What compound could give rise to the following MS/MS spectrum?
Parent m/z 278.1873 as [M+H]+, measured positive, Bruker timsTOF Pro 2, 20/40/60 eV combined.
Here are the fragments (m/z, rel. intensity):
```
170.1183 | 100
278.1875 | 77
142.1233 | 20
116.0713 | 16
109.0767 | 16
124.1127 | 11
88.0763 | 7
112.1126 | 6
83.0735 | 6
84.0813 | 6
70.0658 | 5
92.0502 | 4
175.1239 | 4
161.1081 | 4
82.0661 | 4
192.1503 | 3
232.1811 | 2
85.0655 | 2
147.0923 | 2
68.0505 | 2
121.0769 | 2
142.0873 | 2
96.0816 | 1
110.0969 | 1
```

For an [M+H]+ ion, the uncharged species has mass 278.1873 - 1.0073 = 277.1800 Da.
Mass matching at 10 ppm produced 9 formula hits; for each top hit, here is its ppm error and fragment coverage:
C12H24FN3O3 -0.5 ppm, 80%
C13H28NO3P -2.4 ppm, 80%
C15H23N3O2 +3.6 ppm, 96%
C12H27N3O2S -8.6 ppm, 80%
C8H20FN9O +9.2 ppm, 41%
On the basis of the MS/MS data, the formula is C15H23N3O2 (+3.6 ppm; 6 rings and double bonds).
Product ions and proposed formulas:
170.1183 C9H16NO2+, loss of C6H8N2
142.1233 C8H16NO+, loss of C7H8N2O
124.1127 C8H14N+, loss of C7H10N2O2
116.0713 C5H10NO2+, loss of C10H14N2
112.1126 C7H14N+, loss of C8H10N2O2
109.0767 C6H9N2+, loss of C9H15NO2
88.0763 C4H10NO+, loss of C11H14N2O
84.0813 C5H10N+, loss of C10H14N2O2; tetrahydropyridinium (piperidine type)
83.0735 C5H9N+, loss of C10H15N2O2
Candidate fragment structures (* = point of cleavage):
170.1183 *C1CCN(C(CC)C(=O)O)CC1
124.1127 *C1CCN(C(*)CC)CC1
109.0767 *Nc1cccc(C)n1
84.0813 *C1CCN(*)CC1
Spectrum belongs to 2-{4-[(6-methylpyridin-2-yl)amino]piperidin-1-yl}butanoic acid (C15H23N3O2); structure given as CCC(C(=O)O)N1CCC(Nc2cccc(C)n2)CC1.
